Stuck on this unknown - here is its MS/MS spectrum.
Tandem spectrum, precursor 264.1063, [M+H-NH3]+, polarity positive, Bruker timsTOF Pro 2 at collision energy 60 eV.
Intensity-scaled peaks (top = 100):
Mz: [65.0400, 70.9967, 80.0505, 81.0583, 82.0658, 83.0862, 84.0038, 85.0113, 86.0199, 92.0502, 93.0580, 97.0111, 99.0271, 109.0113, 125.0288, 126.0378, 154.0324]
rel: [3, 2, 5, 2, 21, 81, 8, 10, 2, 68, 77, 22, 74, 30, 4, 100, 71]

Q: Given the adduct [M+H-NH3]+, what is the neutral mass? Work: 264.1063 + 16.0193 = 280.1256 Da.
Elemental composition C14H20N2O2S (+3.7 ppm, RDBE 6), picked from 24 formulas within 10 ppm.
How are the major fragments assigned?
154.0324 C7H8NOS+, loss of C7H10O
126.0378 C6H8NS+, loss of C8H10O2
125.0288 C6H7NS+, loss of C8H11O2
109.0113 C6H5S+, loss of C8H13NO2
93.0580 C6H7N+, loss of C8H11O2S
92.0502 C6H6N+, loss of C8H12O2S
83.0862 C6H11+, loss of C8H7NO2S
82.0658 C5H8N+, loss of C9H10O2S
80.0505 C5H6N+, loss of C9H12O2S
Fragment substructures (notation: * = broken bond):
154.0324 *c1sc(C)c(C)c1C(N)=O
126.0378 *Nc1sc(C)c(C)c1*
125.0288 *Nc1sc(C)c(C)c1*
109.0113 *c1sc(C)c(C)c1*
The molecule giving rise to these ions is Cc1sc(NC(=O)C2CCCCC2)c(C(N)=O)c1C (C14H20N2O2S).
